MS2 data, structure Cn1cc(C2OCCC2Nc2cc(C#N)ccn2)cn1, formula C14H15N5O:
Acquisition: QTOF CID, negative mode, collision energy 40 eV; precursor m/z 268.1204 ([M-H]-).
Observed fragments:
strong (>30%): 81.0467 91.0306 118.0417
medium (5-30%): 103.0296 142.0412 156.0571
weak (<5%): 117.0451 131.0605 157.0253 158.0368 172.0504
